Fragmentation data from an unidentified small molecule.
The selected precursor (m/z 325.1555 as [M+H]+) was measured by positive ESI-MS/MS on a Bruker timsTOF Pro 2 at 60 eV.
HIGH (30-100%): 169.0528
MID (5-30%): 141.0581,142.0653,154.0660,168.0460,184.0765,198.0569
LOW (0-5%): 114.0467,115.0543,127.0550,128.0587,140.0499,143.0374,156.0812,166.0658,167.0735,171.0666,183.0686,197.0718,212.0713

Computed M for [M+H]+: 325.1555 - 1.0073 = 324.1482
At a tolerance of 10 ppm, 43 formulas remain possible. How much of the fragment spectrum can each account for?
C19H20N2O3 +2.6 ppm, 99%
C10H25N6O2PS -4.7 ppm, 95%
C17H17FN6 -5.1 ppm, 85%
C13H21N6O2P +5.7 ppm, 84%
C12H17FN8O2 +7.3 ppm, 94%
The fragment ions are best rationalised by C19H20N2O3 (delta +2.6 ppm, RDBE 11).
The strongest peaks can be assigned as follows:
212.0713 C13H10NO2+, loss of C6H11NO
198.0569 C12H8NO2+, loss of C7H13NO
184.0765 C12H10NO+, loss of C7H11NO2
169.0528 C11H7NO+, loss of C8H14NO2
168.0460 C11H6NO+, loss of C8H15NO2
156.0812 C11H10N+, loss of C8H11NO3
154.0660 C11H8N+, loss of C8H13NO3
142.0653 C10H8N+, loss of C9H13NO3
141.0581 C10H7N+, loss of C9H14NO3
Formula C19H20N2O3 - structure c1cc(OC)c(-c2ccccn2)cc1C(=O)N1CC(O)C2(CC2)C1.
